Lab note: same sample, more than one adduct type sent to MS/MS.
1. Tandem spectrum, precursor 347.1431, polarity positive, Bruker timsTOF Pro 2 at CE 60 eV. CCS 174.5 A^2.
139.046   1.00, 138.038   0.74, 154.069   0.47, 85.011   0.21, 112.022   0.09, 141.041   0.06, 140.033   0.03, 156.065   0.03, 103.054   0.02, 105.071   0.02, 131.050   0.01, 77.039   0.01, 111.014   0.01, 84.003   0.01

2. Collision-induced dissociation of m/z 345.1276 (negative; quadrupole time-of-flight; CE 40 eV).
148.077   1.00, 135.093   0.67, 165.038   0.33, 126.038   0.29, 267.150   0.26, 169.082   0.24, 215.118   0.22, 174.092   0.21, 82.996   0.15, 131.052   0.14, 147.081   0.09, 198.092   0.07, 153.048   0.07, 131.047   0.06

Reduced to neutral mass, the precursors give 346.1358 from 347.1431 as [M+H]+; 346.1349 from 345.1276 as [M-H]-.
- So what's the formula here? C18H22N2O3S
- Exercise: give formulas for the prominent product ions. from the [M+H]+ precursor, 154.069 C8H12NS+; 139.046 C7H9NS+; 138.038 C7H8NS+; 112.022 C5H6NS+
- Canonical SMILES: CC(C)c1nc(C(C)NC(=O)CCc2ccc(C(=O)O)cc2)cs1
